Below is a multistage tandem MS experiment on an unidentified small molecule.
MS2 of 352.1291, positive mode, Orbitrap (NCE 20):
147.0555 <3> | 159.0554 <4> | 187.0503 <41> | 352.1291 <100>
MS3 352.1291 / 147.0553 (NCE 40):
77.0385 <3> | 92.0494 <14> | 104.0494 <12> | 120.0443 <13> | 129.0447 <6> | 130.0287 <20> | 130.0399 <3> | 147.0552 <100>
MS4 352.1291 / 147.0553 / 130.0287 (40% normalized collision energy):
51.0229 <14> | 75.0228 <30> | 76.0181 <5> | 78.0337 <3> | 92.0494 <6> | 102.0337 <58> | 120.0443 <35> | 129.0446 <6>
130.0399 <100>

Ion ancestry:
C19H18N3O4+, minus C11H11NO3 gives C8H7N2O+, minus H3N gives C8H4NO+
adduct	[M+H]+
formula	C19H17N3O4
class	Amino acids, peptides, and analogues
smiles	O=C(Cn1cnc2ccccc2c1=O)NC(Cc1ccccc1)C(=O)O
